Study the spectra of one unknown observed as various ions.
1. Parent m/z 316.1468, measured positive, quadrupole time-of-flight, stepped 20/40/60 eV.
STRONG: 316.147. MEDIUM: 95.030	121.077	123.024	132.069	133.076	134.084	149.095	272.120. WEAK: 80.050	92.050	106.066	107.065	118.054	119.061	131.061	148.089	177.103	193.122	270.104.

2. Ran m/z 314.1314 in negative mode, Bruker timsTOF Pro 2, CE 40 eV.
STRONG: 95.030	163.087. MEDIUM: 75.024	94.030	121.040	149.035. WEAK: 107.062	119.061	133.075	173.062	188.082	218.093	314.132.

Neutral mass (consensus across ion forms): 315.1395 from 316.1468 as [M+H]+; 315.1387 from 314.1314 as [M-H]-
Deduce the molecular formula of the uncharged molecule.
C17H18FN3O2
Which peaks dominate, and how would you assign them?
from the [M+H]+ precursor, 272.120 C15H15FN3O+; 134.084 C8H10N2+; 132.069 C8H8N2+; 123.024 C7H4FO+; 95.030 C6H4F+
Structure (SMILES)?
O=C(NCc1ccnc(N2CCOCC2)c1)c1cccc(F)c1
